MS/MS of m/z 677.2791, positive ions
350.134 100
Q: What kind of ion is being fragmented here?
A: [2M+Na]+
Q: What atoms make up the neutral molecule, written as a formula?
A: C17H20F3NO2
Q: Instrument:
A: Bruker timsTOF Pro 2
Q: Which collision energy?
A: stepped 20/40/60 eV
Q: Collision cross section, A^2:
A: 252.4
